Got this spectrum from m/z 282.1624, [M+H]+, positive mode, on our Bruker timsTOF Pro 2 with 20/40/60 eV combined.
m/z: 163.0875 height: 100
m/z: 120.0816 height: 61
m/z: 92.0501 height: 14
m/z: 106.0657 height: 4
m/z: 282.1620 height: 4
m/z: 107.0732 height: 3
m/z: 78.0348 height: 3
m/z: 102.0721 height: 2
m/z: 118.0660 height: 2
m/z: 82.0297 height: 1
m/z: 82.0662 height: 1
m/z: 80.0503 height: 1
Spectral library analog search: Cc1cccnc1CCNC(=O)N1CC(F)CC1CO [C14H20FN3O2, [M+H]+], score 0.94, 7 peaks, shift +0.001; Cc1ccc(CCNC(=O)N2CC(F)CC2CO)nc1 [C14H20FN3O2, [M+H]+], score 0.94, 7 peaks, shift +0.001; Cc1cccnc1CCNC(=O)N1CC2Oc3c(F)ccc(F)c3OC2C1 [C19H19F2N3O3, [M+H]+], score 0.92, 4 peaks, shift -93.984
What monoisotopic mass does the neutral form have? 281.1540
Formulas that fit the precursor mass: C13H25ClFNO2 (-2.4 ppm), C14H20FN3O2 (+4.2 ppm), C11H24FN3O2S (-7.8 ppm), C7H17F2N9O (+9.6 ppm); 14 CHNOPSFCl formulas within 10 ppm
Formula: C14H20FN3O2
Annotate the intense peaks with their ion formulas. 163.0875 C6H12FN2O2+; 120.0816 C5H11FNO+; 106.0657 C7H8N+
Structure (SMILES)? CC(CNC(=O)N1CC(F)CC1CO)c1ccccn1
